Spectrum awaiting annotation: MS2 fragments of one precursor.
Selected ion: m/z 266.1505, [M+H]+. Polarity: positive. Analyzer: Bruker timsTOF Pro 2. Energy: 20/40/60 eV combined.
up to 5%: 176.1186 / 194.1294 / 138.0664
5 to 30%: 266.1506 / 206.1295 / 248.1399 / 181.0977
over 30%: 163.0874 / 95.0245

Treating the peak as [M+H]+ leaves a neutral of 266.1505 - 1.0073 = 265.1432 Da.
Entry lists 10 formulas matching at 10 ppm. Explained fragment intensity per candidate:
C13H19N3O3 +2.2 ppm, 100%
C8H20ClN7O +5.4 ppm, 60%
C7H20N7O2P +6.1 ppm, 62%
C13H19N3O3 accounts for the largest share of fragment intensity and is selected (+2.2 ppm, RDBE 6).
With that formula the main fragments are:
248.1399 C13H18N3O2+, loss of water (H2O)
206.1295 C11H16N3O+, loss of acetic acid (C2H4O2)
176.1186 C10H14N3+, loss of C3H6O3
163.0874 C9H11N2O+, loss of C4H9NO2
95.0245 C4H3N2O+, loss of C9H17NO2
Here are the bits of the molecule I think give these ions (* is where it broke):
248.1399 *C(=O)CCN(C)C(=O)c1ccn(C2CCCC2)n1
206.1295 *CN(C)C(=O)c1ccn(C2CCCC2)n1
163.0874 *C(=O)c1ccn(C2CCCC2)n1
95.0245 *C(=O)c1ccn(*)n1
Confirmed: n1(C2CCCC2)ccc(C(=O)N(C)CCC(=O)O)n1 (C13H19N3O3).
